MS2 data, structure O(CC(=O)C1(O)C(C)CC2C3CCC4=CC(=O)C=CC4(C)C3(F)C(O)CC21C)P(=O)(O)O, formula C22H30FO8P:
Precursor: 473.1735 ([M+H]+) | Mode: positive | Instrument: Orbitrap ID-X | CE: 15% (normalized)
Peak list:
- large: 337.1796 [C22H25O3+],319.1692 [C22H23O2+],355.1900 [C22H27O4+],309.1849 [C21H25O2+],435.1564 [C22H28O7P+],237.1274 [C17H17O+],147.0804 [C10H11O+]
- medium: 291.1743
